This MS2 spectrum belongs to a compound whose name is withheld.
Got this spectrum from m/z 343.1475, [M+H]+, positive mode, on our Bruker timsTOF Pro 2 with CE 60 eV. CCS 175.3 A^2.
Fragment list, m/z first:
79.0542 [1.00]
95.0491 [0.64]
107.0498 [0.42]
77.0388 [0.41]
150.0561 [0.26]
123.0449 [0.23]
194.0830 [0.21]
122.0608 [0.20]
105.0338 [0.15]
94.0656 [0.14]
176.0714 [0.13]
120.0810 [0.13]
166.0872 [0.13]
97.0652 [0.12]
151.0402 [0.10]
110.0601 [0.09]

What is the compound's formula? C16H20F2N2O4. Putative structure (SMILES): CC(C(=O)N1CC(CC(F)F)C1)N1C(=O)C2C3CCC(O3)C2C1=O.
